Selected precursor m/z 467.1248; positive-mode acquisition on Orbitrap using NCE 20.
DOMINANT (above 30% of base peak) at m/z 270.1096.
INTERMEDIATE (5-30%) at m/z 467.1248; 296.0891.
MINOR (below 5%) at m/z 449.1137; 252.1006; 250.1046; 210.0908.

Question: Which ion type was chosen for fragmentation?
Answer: [M+H]+
Question: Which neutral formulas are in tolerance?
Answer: C22H21F3N2O4S (+0.2 ppm), C19H23ClN6O4S (-3.2 ppm), C30H23ClOS (+3.7 ppm), C13H21ClFN10O4P (+3.8 ppm); 192 CHNOPSFCl formulas within 5 ppm
Question: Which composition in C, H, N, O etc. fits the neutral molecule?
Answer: C22H21F3N2O4S
Question: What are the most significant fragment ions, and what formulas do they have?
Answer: 296.0891 C15H13F3NO2+, 270.1096 C14H15F3NO+
Question: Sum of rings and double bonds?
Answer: 12
Question: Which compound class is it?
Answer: Benzenoids > Benzene and substituted derivatives > Anilides
Question: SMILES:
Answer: O=S(C)(=O)c1ccc(NC(=O)c2cn(CCO)c(-c3ccccc3C(F)(F)F)c2C)cc1
Question: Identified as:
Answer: Esaxerenone
